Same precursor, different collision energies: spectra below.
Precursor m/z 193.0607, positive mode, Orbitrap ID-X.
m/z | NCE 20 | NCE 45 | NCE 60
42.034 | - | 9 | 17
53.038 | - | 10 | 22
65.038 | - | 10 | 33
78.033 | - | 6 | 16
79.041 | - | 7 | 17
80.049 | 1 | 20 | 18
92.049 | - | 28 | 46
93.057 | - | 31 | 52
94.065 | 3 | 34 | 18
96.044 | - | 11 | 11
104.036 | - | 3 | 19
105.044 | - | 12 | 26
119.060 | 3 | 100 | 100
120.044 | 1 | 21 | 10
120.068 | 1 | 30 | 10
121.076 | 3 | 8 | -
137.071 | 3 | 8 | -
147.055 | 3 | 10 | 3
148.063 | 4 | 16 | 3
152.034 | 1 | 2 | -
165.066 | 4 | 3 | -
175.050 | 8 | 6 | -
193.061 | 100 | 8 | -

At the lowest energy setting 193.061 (C9H9N2O3+) is the base peak; at the highest, 119.060 (C7H7N2+) is.
{"adduct": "[M+H]+", "fragments": "148.063 C8H8N2O+, 147.055 C8H7N2O+, 120.068 C7H8N2+, 119.060 C7H7N2+, 105.044 C6H5N2+, 104.036 C6H4N2+, 53.038 C4H5+", "formula": "C9H8N2O3", "smiles": "Cn1cc(-c2ccc(C(=O)O)o2)cn1"}
